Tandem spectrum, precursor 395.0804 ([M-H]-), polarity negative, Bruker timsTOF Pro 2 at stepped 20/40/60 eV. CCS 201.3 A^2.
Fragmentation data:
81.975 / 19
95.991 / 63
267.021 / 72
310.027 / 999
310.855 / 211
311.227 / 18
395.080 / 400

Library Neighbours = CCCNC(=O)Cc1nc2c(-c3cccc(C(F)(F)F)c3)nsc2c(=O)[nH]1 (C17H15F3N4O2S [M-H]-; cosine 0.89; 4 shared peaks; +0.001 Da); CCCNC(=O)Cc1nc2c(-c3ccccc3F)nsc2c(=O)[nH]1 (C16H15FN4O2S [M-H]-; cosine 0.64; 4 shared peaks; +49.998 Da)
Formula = C17H15F3N4O2S
Smiles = CC(C)NC(=O)Cc1nc2c(-c3cccc(C(F)(F)F)c3)nsc2c(=O)[nH]1
